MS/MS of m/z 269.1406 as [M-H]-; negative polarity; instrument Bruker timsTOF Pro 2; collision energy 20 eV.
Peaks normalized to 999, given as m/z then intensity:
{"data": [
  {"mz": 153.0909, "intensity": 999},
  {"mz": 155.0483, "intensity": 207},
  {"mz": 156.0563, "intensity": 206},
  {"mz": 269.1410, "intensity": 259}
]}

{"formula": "C15H18N4O", "smiles": "CC(C)CCc1nnc(NCc2ccc(C#N)cc2)o1"}
